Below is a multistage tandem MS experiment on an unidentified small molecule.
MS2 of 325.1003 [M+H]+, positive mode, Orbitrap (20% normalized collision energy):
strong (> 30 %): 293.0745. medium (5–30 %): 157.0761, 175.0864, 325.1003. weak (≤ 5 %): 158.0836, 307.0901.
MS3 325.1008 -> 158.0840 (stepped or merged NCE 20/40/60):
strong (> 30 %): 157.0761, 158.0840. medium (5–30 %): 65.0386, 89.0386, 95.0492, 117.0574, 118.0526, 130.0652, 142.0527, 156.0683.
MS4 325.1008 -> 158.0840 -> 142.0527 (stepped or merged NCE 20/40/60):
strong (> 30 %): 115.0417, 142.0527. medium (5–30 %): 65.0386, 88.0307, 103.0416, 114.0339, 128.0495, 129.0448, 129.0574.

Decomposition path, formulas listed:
C18H17N2O2S+ -(C8H7O2S)-> C10H10N2+ -(CH4)-> C9H6N2+
Which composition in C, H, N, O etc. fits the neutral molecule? C18H16N2O2S. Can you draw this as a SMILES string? COC(=O)c1ccccc1SCc1nc2ccccc2nc1C.
